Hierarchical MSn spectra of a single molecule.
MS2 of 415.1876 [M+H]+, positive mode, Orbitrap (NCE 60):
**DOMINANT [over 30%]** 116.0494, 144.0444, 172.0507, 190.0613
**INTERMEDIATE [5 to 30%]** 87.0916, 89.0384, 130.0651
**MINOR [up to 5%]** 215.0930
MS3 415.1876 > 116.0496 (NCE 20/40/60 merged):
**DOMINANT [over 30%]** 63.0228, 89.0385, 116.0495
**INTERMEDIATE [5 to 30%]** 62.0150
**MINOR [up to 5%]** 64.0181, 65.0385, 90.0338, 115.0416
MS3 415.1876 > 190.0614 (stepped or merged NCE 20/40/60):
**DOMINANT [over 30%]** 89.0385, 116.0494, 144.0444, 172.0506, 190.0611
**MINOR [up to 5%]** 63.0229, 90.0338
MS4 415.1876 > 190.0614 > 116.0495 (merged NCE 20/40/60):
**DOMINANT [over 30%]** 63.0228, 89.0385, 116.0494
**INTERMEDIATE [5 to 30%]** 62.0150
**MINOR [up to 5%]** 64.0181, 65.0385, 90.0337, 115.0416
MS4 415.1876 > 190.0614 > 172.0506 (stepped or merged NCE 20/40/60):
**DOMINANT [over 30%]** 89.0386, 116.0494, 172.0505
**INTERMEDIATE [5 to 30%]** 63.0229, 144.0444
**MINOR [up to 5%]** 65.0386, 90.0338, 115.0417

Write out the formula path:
C23H23N6O2+ -(C15H17N5O2)-> C8H6N+
C23H23N6O2+ -(C14H15N3)-> C9H8N3O2+ -(CH2N2O2)-> C8H6N+
C23H23N6O2+ -(C14H15N3)-> C9H8N3O2+ -(H2O)-> C9H6N3O+
Proposed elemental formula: C23H22N6O2
Deduced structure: O=C(Cc1c[nH]c2ccccc12)N1CCN(C(=O)c2cc(-c3ccncc3)n[nH]2)CC1
Which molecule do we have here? 2-(1H-INDOL-3-YL)-1-{4-[5-(PYRIDIN-4-YL)-1H-PYRAZOLE-3-CARBONYL]PIPERAZIN-1-YL}ETHAN-1-ONE
